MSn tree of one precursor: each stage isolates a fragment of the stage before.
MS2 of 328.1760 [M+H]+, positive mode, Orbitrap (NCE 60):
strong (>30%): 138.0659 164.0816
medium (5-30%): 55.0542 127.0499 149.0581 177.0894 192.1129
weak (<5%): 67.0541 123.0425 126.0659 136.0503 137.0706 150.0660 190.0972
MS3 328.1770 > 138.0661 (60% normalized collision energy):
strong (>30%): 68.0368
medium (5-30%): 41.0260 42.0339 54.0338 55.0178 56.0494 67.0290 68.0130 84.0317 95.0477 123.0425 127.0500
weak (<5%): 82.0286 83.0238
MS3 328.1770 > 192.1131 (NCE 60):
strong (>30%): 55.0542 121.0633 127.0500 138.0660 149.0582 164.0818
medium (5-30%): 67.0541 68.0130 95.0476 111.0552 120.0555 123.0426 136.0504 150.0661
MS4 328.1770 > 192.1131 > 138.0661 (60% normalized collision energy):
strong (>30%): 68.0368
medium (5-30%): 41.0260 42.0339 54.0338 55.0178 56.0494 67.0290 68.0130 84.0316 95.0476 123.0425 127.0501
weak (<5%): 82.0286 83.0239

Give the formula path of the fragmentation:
C17H22N5O2+ -(C11H14N2O)-> C6H8N3O+
C17H22N5O2+ -(C7H8N2O)-> C10H14N3O+ -(C4H6)-> C6H8N3O+
Formula	C17H21N5O2
Smiles	COc1cnc(N2CCC(COc3ccc(C4CC4)nn3)C2)nc1
